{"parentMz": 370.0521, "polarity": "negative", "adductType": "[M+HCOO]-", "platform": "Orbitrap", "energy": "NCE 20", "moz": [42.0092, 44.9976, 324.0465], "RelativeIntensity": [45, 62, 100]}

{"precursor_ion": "C13H17BrN5O3-", "neutral_losses": "CH2O2 (formic acid from the adduct) to 324.0465", "formula": "C12H16BrN5O", "rdbe": "7", "groups": "methoxy, aniline nitrogen, benzene ring, aryl bromide", "smiles": "CCCn1nnnc1NCc1cc(Br)ccc1OC"}
